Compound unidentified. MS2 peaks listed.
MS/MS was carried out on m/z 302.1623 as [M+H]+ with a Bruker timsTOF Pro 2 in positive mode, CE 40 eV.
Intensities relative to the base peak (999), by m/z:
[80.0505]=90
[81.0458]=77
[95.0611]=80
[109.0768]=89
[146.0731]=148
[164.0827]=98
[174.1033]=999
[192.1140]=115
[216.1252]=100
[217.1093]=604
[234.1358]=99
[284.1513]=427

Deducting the [M+H]+ adduct from the precursor gives 302.1623 - 1.0073 = 301.1550 Da.
Mass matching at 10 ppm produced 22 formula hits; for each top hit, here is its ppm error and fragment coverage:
C13H24N3O3P -1.7 ppm, 66%
C14H24ClN3O2 -2.3 ppm, 59%
C15H19N5O2 +3.8 ppm, 100%
C10H17F2N9 -8.2 ppm, 65%
C14H23NO6 +8.3 ppm, 52%
Formula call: C15H19N5O2 | +3.8 ppm | RDBE 9
Peak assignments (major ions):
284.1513 C15H18N5O+, loss of water (H2O)
234.1358 C11H16N5O+, loss of C4H4O
216.1252 C11H14N5+, loss of C4H6O2
192.1140 C10H14N3O+, loss of C5H6N2O
174.1033 C10H12N3+, loss of C5H8N2O2
164.0827 C8H10N3O+, loss of C7H10N2O
146.0731 C8H8N3+, loss of C7H12N2O2
Parts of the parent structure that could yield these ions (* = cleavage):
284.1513 *Cc1cnc(N2CCCC(c3noc(C4CC4)n3)C2)cn1
174.1033 *Cc1cnc(N2CCCC(*)C2)cn1
Correct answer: OCc1cnc(N2CCCC(c3noc(C4CC4)n3)C2)cn1 with formula C15H19N5O2
